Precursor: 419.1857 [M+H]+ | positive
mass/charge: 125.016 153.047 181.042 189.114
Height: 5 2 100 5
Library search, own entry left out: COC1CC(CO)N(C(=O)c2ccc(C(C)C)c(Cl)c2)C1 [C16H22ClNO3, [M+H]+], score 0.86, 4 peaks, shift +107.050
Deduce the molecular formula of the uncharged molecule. C21H27ClN4O3
Formula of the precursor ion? C21H28ClN4O3+
Assign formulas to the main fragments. 189.114 C10H13N4+, 181.042 C10H10ClO+, 125.016 C7H6Cl+
Do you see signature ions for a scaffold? 125.016 = chlorobenzyl
Double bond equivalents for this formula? 10
Propose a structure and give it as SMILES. CCCc1cc(C(=O)N2CCCC(c3n[nH]cc3NC(=O)COC)C2)ccc1Cl
Name: N-{3-[1-(4-chloro-3-propylbenzoyl)piperidin-3-yl]-1H-pyrazol-4-yl}-2-methoxyacetamide
Instrument: Bruker timsTOF Pro 2
CE: 40 eV
CCS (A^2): 202.9
